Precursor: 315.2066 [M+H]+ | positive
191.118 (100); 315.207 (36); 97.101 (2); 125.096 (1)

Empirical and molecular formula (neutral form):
C19H26N2O2
Formula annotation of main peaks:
191.118 C11H15N2O+
Elucidated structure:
c1ccccc1N1CC(CNC(=O)CC2CCCCC2)CC1=O
Instrument:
Orbitrap ID-X
Energy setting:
NCE 15
